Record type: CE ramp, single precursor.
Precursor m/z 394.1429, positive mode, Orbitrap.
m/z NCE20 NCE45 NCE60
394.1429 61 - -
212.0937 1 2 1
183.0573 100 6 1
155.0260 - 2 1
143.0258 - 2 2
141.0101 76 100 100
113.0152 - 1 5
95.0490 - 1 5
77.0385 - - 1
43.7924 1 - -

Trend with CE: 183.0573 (C10H12ClO+) dominant early, 141.0101 (C7H6ClO+) dominant late.
Adduct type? [M+H]+
Product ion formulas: 183.0573 C10H12ClO+; 141.0101 C7H6ClO+
Determine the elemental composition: C21H20ClN5O
Structure, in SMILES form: Clc1ccc(CNc2cc(-c3ccccc3)nc3ncnn23)c(OC(C)C)c1
